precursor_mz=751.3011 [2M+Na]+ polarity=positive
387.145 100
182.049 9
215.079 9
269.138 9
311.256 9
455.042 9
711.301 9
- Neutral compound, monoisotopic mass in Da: 364.1569
- Composition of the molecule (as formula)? C17H24N4O3S
- PRECURSOR_FORMULA: C34H48N8NaO6S2+
- Groups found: amide, methoxy, pyrrolidine, thiazole
- Write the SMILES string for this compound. COC1CC(c2nnc(C)o2)N(C(=O)c2sc(CC(C)C)nc2C)C1
- Instrument: Bruker timsTOF Pro 2
- Energy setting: 60 eV
- CCS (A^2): 276.4
